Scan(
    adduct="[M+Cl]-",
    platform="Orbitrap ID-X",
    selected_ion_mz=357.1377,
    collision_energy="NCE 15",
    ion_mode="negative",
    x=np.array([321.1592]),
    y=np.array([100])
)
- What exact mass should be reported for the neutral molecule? 322.1681
- Formulas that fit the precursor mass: C20H22N2O2 (+0.5 ppm), C12H23F5N2O2 (+1.0 ppm), C17H23FN2O3 (-3.0 ppm), C15H22F4N2O (+4.6 ppm), C18H27O3P (-4.6 ppm); 14 CHNOPSFCl formulas within 5 ppm
- Chemical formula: C20H22N2O2
- Structure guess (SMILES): Cc1ccc2[nH]c(CNCCCOc3ccccc3)cc(=O)c2c1
